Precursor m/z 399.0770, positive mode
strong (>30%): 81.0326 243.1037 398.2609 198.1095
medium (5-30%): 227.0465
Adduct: [M+H]+
Neutral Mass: 398.0703
Candidate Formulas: C17H19ClN2O5S (-1.5 ppm), C19H20Cl2O5 (+2.4 ppm), C11H23FO10S2 (-4.9 ppm), C21H16F2N2S2 (-6.5 ppm), C17H19ClF4O2S (-8.3 ppm); 235 CHNOPSFCl formulas within 10 ppm
Formula: C17H19ClN2O5S
Groups: lactam; methoxy; sulfonamide; benzene ring; furan; aryl chloride
Smiles: C1Cc2cc(Cl)c(S(=O)(=O)N(CCOC)Cc3ccco3)cc2NC1=O
Name: 6-chloro-N-[(furan-2-yl)methyl]-N-(2-methoxyethyl)-2-oxo-1,2,3,4-tetrahydroquinoline-7-sulfonamide
Instrument: Bruker timsTOF Pro 2
Collision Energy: 20 eV
Ccs: 193.8
